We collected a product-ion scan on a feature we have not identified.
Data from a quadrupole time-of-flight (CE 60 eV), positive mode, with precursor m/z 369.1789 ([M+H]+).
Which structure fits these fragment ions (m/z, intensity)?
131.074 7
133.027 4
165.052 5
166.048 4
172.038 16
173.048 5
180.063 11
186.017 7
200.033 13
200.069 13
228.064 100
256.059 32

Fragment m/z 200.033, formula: C9H5F3NO+. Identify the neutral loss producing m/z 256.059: C7H15N. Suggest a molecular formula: C19H23F3N2O2. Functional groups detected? amide, lactam, benzene ring, piperidine, trifluoromethyl. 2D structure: CC1(C)CCCN(C(=O)c2cc(N3CCCC3=O)cc(C(F)(F)F)c2)C1.
